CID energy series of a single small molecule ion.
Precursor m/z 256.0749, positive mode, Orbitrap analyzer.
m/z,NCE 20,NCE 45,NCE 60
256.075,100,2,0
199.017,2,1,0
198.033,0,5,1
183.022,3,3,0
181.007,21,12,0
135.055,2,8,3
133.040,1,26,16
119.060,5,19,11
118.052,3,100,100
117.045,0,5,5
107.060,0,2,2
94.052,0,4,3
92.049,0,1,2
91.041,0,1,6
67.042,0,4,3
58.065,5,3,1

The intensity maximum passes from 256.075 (C10H14N3O3S+) at low energy to 118.052 (C7H6N2+) at high energy.
Which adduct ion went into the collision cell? [M+H]+. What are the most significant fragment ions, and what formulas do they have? 181.007 C7H5N2O2S+, 119.060 C7H7N2+, 118.052 C7H6N2+. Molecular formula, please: C10H13N3O3S. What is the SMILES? CC(O)CNS(=O)(=O)c1c[nH]c2ncccc12.
